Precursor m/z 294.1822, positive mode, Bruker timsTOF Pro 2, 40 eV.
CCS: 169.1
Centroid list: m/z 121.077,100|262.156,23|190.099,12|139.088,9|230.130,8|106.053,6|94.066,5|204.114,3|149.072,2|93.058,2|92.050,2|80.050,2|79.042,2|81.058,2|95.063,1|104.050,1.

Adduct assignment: [M+H]+. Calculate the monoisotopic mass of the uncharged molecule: 293.1739. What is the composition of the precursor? C15H24N3O3+. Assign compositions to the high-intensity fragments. 262.156 C14H20N3O2+, 230.130 C13H16N3O+, 204.114 C11H14N3O+, 190.099 C10H12N3O+, 121.077 C7H9N2+, 106.053 C6H6N2+, 94.066 C6H8N+. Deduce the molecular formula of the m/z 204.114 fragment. C11H14N3O+. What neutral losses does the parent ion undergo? CH4O (methanol) to 262.156. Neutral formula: C15H23N3O3. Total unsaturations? 6. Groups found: amide, methoxy, aniline nitrogen, pyridine, pyrrolidine. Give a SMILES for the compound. COC1CC(COC)N(C(=O)c2cc(N(C)C)ccn2)C1. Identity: 2-[(2S,4S)-4-methoxy-2-(methoxymethyl)pyrrolidine-1-carbonyl]-N,N-dimethylpyridin-4-amine.
